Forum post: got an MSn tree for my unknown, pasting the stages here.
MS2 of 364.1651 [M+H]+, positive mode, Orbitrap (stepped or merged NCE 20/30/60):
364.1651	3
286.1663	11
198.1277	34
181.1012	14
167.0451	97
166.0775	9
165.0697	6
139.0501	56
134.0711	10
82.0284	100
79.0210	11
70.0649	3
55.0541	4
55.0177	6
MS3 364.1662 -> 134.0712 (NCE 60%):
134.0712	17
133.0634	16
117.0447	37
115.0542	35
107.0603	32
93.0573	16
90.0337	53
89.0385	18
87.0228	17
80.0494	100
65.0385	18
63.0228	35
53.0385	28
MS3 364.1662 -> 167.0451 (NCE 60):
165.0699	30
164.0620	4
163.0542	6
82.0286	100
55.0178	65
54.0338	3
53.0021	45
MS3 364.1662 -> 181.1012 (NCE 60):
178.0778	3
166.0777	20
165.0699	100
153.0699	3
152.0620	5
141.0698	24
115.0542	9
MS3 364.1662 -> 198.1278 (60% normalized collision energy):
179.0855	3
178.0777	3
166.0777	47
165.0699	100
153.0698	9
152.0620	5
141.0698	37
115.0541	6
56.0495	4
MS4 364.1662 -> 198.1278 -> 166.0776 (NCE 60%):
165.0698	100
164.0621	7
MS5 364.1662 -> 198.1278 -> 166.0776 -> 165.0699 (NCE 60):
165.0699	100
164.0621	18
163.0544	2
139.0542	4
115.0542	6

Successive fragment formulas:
C21H22N3O3+ -(C14H15N)-> C7H7N2O3+
C21H22N3O3+ -(C7H9N3O3)-> C14H13+
C21H22N3O3+ -(C7H6N2O3)-> C14H16N+ -(CH6N)-> C13H10+ -(H)-> C13H9+
What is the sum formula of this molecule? C21H21N3O3
2D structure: Cn1c(=O)ccn(CC(=O)N2CCCC2c2cccc3ccccc23)c1=O
